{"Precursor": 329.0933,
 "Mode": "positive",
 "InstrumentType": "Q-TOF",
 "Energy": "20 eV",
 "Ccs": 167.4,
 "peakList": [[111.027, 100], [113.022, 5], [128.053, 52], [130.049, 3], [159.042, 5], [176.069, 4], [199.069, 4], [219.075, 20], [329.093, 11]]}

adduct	[M+H]+
formula	C15H15F3N2OS
smiles	O=C(NCCc1cccs1)NCc1cccc(C(F)(F)F)c1
name	3-[2-(thiophen-2-yl)ethyl]-1-{[3-(trifluoromethyl)phenyl]methyl}urea
